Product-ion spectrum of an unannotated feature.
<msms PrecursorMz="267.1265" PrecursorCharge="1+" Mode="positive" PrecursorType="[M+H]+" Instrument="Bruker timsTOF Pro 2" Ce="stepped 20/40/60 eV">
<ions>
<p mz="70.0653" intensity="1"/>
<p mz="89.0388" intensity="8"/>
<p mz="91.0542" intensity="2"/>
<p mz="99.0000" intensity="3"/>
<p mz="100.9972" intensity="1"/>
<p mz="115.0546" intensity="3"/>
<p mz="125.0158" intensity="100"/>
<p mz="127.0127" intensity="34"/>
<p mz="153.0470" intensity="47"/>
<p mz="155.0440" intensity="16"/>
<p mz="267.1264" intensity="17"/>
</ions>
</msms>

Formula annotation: C14H19ClN2O
Can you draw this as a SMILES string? CC(C)(C(=O)N1CCC(N)C1)c1ccccc1Cl
